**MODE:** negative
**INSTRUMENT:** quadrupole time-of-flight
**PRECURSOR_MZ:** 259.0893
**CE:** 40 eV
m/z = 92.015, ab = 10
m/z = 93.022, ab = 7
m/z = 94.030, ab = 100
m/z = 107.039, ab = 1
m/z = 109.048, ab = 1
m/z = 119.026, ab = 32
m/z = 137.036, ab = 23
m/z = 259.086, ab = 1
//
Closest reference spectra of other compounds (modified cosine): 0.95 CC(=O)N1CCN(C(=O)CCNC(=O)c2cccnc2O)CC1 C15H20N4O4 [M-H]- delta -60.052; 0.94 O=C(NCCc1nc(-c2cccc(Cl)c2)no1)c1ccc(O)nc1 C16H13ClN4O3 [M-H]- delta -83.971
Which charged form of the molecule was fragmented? [M-H]-
Assigned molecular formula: C14H13FN2O2
Exercise: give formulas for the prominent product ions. 137.036 C6H5N2O2-; 119.026 C6H3N2O-; 93.022 C5H3NO-
For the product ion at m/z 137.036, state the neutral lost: C8H7F
In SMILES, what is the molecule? c1(CCNC(=O)c2cccnc2O)ccc(F)cc1
Title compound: N-[2-(4-fluorophenyl)ethyl]-2-hydroxypyridine-3-carboxamide
